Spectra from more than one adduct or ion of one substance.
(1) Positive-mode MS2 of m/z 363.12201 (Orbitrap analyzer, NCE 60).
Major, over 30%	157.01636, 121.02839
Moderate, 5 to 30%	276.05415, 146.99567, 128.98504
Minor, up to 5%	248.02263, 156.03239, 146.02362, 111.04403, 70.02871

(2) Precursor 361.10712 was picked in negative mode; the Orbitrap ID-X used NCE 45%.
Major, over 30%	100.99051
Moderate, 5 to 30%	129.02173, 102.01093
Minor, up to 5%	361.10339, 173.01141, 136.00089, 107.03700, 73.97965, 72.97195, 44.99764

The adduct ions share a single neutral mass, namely 362.1147 from 363.12201 as [M+H]+, 362.1144 from 361.10712 as [M-H]-.
Question: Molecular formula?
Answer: C17H19ClN4O3
Question: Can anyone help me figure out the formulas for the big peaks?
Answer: from the [M-H]- precursor, 100.99051 C3H2ClN2-
Question: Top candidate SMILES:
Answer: c1cc(NC(=O)c2c(Cl)cnn2CC)ccc1C(=O)N1CCOCC1
